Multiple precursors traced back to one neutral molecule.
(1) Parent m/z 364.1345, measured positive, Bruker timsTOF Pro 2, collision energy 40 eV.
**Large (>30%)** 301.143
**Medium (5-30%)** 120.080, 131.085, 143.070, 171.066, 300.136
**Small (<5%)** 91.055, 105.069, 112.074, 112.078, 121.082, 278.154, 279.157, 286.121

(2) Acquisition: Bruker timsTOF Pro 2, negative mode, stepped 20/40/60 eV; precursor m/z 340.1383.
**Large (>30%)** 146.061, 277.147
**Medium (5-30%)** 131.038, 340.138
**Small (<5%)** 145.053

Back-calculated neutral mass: 341.1453 from 364.1345 as [M+Na]+; 341.1456 from 340.1383 as [M-H]-.
So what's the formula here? C20H23NO2S. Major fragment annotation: from the [M-H]- precursor, 277.147 C19H19NO-, 146.061 C9H8NO-, 131.038 C8H5NO-. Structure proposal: c12ccccc1C(C(=O)Nc1cccc(CS(C)=O)c1C)CCC2.
